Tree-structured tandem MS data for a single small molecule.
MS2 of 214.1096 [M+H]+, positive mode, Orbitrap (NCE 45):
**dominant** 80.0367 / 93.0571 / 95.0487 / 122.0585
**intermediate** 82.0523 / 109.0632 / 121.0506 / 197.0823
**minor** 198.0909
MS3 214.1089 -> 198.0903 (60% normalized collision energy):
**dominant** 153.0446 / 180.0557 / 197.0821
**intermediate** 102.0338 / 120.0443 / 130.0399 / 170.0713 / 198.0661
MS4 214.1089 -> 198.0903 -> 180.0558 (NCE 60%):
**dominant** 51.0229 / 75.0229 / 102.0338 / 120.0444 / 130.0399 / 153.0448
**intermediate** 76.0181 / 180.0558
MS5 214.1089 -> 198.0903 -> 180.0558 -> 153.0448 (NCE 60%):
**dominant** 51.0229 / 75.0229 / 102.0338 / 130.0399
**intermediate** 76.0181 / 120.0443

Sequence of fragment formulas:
C11H12N5+ -(H2N)-> C11H10N4+ -(H4N)-> C11H6N3+ -(CHN)-> C10H5N2+
Deduce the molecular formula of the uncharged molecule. C11H11N5. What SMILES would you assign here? Nc1ccc(N=Nc2ccccc2)c(N)n1. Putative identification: phenazopyridine.
